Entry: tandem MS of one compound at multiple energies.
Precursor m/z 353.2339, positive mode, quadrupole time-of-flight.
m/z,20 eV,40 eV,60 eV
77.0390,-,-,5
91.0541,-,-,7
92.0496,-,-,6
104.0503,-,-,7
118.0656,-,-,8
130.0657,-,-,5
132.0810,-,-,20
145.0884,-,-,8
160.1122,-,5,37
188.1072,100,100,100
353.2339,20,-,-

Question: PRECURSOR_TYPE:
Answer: [M+H]+
Question: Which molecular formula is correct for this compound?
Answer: C21H28N4O
Question: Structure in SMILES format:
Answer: Cc1cc(C2CCCN(C(=O)c3ccc(N4CCCCC4)cc3)C2)[nH]n1
Question: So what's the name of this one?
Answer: 3-(3-methyl-1H-pyrazol-5-yl)-1-[4-(piperidin-1-yl)benzoyl]piperidine
